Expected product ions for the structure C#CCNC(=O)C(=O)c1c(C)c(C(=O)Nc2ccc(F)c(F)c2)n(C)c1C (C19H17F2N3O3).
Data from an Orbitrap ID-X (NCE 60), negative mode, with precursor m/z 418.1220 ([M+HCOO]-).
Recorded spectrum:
w, <5% at m/z 120.081 [C8H10N-] 134.004 [C7HFNO-] 147.032 175.064 [C10H9NO2-] 247.068 [C13H9F2N2O-].
m, 5-30% at m/z 41.998 [CNO-] 82.029 [C4H4NO-] 108.081 [C7H10N-] 146.061 [C9H8NO-].
s, >30% at m/z 128.031 154.011 [C7H2F2NO-] 263.099.
